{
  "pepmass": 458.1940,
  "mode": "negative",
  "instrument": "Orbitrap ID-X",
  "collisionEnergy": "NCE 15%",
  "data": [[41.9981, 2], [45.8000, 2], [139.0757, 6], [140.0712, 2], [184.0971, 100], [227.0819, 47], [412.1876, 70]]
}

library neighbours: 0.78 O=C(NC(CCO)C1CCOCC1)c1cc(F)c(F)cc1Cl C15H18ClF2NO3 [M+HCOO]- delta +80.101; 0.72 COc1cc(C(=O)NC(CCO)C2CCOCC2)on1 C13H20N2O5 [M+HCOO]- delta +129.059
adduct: [M+HCOO]-
candidate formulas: C22H27N3O5 (+1.8 ppm), C17H28ClF4N5 (-2.8 ppm), C10H27F4N9O2S (+3.2 ppm), C12H25F6N7O2 (-3.9 ppm), C17H27F4N3O4 (+4.9 ppm); 44 CHNOPSFCl formulas within 5 ppm
formula: C22H27N3O5
fragments: 412.1876 C22H26N3O5-, 227.0819 C13H11N2O2-, 184.0971 C9H14NO3-
rdbe: 11
smiles: NC(=O)c1ccccc1Oc1ccc(NC(=O)NC(CCO)C2CCOCC2)cc1
